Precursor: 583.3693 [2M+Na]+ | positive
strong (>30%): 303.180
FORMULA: C14H24N4O2
PRECURSOR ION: C28H48N8NaO4+
RDBE: 5
INSTRUMENT: Bruker timsTOF Pro 2
COLLISION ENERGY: 60 eV
CCS: 221.4
